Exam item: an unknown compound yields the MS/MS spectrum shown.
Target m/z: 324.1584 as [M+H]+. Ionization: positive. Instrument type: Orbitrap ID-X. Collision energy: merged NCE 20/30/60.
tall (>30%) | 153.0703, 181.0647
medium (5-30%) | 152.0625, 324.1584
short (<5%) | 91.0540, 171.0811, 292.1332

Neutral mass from [M+H]+: 324.1584 - 1.0073 = 323.1511 Da.
With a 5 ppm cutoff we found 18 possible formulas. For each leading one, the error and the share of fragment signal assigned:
C14H22N5O2P 0.0 ppm, 100%
C10H19F2N7O3 -1.9 ppm, 94%
C20H21NO3 -3.2 ppm, 100%
Tie-break: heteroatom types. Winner C20H21NO3 (-3.2 ppm, RDBE 11); runner-up C14H22N5O2P needs more element kinds.
Reading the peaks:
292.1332 C19H18NO2+, loss of methanol (CH4O)
181.0647 C13H9O+, loss of C7H13NO2
153.0703 C12H9+, loss of C8H13NO3
152.0625 C12H8+, loss of C8H14NO3
Match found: C20H21NO3 / c1cc(C(=O)N2CCCC(C(=O)OC)C2)ccc1-c1ccccc1
